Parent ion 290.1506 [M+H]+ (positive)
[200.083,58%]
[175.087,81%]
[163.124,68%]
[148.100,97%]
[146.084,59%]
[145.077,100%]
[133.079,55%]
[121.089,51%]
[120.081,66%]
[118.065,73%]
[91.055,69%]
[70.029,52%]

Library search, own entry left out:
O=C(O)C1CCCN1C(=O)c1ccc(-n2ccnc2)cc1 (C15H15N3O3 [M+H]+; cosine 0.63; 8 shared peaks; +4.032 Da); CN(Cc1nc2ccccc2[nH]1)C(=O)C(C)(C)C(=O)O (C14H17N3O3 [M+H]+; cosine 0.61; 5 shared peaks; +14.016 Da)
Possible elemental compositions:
C8H19N9OS (0.0 ppm), C15H19N3O3 (+2.4 ppm), C13H21F2N3S (+3.1 ppm), C13H24NO4P (-3.4 ppm), C11H23F3NO2P (+5.1 ppm); 19 CHNOPSFCl formulas within 10 ppm
What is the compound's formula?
C15H19N3O3
SMILES:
COc1cc(C(=O)N(C)c2ccc(C)c(N(C)C)c2)on1
Instrument:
Bruker timsTOF Pro 2
Collision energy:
60 eV
CCS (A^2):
171.8
